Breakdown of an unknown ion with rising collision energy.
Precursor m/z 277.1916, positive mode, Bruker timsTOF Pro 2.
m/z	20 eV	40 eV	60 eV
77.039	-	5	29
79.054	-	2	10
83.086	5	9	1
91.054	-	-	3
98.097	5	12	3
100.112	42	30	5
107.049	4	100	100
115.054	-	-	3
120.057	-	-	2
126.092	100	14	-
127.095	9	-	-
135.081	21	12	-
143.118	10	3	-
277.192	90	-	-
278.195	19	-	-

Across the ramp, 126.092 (C7H12NO+) is the base peak at the low end and 107.049 (C7H7O+) at the high end.
{"adduct": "[M+H]+", "fragments": "135.081 C9H11O+; 126.092 C7H12NO+; 107.049 C7H7O+; 100.112 C6H14N+; 98.097 C6H12N+; 79.054 C6H7+; 77.039 C6H5+", "formula": "C16H24N2O2", "smiles": "CC(Cc1ccc(O)cc1)NC(=O)N1CCCCCC1"}
